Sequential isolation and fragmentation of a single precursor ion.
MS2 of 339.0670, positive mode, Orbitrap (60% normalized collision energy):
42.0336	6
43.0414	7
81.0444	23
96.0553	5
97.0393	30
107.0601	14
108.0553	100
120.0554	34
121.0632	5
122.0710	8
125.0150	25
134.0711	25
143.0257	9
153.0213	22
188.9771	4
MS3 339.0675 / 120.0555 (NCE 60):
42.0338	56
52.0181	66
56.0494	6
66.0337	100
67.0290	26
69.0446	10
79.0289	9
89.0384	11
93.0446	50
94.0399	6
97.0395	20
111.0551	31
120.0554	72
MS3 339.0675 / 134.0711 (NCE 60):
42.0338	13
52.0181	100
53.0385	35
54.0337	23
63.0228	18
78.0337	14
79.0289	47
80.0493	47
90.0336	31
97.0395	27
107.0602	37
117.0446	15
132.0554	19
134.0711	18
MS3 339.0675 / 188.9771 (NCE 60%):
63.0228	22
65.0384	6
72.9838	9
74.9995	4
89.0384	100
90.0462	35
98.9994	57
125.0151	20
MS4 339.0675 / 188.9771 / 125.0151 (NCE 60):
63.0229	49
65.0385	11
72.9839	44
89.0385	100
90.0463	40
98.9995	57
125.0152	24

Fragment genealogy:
C14H16ClN4O2S+, minus C8H10ClNO2S gives C6H6N3+
C14H16ClN4O2S+, minus C7H8ClNO2S gives C7H8N3+
C14H16ClN4O2S+, minus C7H10N4 gives C7H6ClO2S+, minus O2S gives C7H6Cl+
{"adduct": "[M+H]+", "formula": "C14H15ClN4O2S", "smiles": "Cc1ccc(S(=O)(=O)NC2CN(c3cnccn3)C2)cc1Cl"}
